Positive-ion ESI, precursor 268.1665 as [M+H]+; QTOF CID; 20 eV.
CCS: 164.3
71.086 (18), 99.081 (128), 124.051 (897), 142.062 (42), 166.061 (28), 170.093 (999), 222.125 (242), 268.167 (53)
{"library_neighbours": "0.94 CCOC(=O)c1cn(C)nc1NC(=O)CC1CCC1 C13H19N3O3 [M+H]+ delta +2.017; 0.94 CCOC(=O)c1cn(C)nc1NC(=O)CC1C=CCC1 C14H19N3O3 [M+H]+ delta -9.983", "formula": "C13H21N3O3", "fragments": "222.125 C11H16N3O2+; 170.093 C7H12N3O2+; 142.062 C5H8N3O2+; 124.051 C5H6N3O+; 99.081 C6H11O+", "groups": "ester; amide; pyrazole", "smiles": "CCOC(=O)c1cn(C)nc1NC(=O)CC(C)(C)C"}
